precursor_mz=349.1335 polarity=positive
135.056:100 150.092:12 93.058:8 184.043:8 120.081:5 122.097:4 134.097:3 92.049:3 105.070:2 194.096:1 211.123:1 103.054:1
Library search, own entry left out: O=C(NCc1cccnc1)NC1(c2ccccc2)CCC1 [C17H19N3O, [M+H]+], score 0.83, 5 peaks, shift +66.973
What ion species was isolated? [M+H]+
Mass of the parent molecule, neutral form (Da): 348.1256
Formulas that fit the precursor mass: C14H14F2N8O (+1.0 ppm), C16H20N4O3S (+1.8 ppm), C21H17FN2O2 (-3.4 ppm), C14H22FN2O5P (+3.4 ppm), C10H20ClF3N6O2 (-7.5 ppm); 88 CHNOPSFCl formulas within 10 ppm
Candidate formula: C16H20N4O3S
For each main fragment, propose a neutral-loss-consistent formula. 184.043 C8H10NO2S+, 135.056 C7H7N2O+, 93.058 C6H7N+
RDBE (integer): 9
Translate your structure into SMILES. CC(c1ccc(S(N)(=O)=O)cc1)N(C)C(=O)NCc1cccnc1
State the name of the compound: 1-methyl-3-[(pyridin-3-yl)methyl]-1-[1-(4-sulfamoylphenyl)ethyl]urea
Instrument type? Bruker timsTOF Pro 2
Which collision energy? 40 eV
Collision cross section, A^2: 171.5
